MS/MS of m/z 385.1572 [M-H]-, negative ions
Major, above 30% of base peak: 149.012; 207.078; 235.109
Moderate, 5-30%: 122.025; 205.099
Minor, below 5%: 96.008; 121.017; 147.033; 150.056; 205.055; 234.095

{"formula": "C21H23FN2O4", "precursor_ion": "C21H22FN2O4-", "smiles": "CCN(CC(=O)Nc1ccc2c(c1)OCCO2)C(=O)CCc1ccc(F)cc1", "instrument": "Bruker timsTOF Pro 2", "collision_energy": "40 eV", "ccs": "195.7"}
